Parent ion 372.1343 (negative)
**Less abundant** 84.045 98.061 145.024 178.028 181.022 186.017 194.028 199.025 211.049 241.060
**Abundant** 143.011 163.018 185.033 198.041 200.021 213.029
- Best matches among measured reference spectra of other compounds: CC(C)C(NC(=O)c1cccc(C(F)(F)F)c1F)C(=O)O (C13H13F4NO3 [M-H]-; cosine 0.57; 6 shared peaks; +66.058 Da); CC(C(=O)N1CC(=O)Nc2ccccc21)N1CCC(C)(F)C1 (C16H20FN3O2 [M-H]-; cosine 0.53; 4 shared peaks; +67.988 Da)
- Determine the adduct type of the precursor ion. [M-H]-
- State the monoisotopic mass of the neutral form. 373.1413
- Formulas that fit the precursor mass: C17H19F4N3O2 (+0.6 ppm), C15H21F2N5O2S (+8.5 ppm), C14H23ClF3N3O3 (+9.6 ppm); 86 CHNOPSFCl formulas within 10 ppm
- Molecular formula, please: C17H19F4N3O2
- Fragment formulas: 185.033 C8H4F3N2-; 163.018 C7H3F4-; 143.011 C7H2F3-
- What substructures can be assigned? amide; aniline nitrogen; benzene ring; piperazine; trifluoromethyl; aryl fluoride
- Annotation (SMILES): O=C(CNc1cc(C(F)(F)F)ccc1F)N1CCN(C(=O)C2CC2)CC1
- Instrument: Bruker timsTOF Pro 2
- Which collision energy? 60 eV
- CCS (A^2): 185.6
